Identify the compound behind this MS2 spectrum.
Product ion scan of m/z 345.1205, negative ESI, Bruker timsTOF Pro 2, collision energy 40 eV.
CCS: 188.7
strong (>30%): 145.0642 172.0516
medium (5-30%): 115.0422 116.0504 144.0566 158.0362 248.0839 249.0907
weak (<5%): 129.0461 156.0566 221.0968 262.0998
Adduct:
[M-H]-
Neutral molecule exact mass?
346.1291
Ion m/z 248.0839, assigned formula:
C15H10N3O-
Loss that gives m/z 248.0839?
C2H3N5
Candidate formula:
C17H14N8O
Count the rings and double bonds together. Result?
15
SMILES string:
Cc1cc(NC(=O)c2ccc(-n3ccnn3)cc2)ccc1-n1cnnn1
